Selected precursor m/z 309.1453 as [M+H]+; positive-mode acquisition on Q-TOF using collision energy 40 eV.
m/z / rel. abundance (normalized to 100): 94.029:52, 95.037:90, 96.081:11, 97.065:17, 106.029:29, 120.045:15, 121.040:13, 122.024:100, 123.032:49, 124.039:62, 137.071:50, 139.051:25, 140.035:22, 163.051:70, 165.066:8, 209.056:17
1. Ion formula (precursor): C15H21N2O5+
2. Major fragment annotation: 163.051 C8H7N2O2+, 122.024 C6H4NO2+, 95.037 C5H5NO+
3. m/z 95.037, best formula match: C5H5NO+
4. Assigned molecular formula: C15H20N2O5
5. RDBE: 7
6. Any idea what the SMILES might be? CCOC1CC(NC(=O)c2cc[nH]c(=O)c2)(C(=O)O)C1(C)C
